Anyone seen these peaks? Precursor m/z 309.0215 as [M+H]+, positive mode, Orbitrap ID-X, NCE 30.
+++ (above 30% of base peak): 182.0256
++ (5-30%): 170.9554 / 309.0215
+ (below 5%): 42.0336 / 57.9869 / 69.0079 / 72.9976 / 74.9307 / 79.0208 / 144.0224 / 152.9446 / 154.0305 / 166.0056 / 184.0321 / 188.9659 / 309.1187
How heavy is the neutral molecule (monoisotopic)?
308.0135
Composition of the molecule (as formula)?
C12H9ClN4O2S
Propose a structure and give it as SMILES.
Cc1nnc2sc(COc3ccccc3Cl)nn2c1=O
Annotated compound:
7-[(2-chlorophenoxy)methyl]-3-methyl-4H-[1,3,4]thiadiazolo[2,3-c][1,2,4]triazin-4-one
